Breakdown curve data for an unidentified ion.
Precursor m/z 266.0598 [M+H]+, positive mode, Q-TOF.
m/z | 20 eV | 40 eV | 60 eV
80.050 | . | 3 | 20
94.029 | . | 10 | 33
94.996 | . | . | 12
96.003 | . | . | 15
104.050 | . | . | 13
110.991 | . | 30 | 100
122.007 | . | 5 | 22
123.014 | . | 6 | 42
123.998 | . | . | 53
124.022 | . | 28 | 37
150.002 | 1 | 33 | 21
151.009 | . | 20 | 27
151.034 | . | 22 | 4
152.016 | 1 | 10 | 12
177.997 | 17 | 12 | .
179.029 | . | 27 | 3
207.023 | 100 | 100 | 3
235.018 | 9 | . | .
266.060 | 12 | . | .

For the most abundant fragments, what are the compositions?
207.023 C9H7N2O2S+; 179.029 C8H7N2OS+; 177.997 C8H4NO2S+; 151.034 C7H7N2S+; 151.009 C7H5NOS+; 150.002 C7H4NOS+; 124.022 C6H6NS+; 123.014 C6H5NS+
Chemical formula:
C11H11N3O3S
Annotated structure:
C(=O)(NCC(=O)NC)c1cnc(-c2ccco2)s1
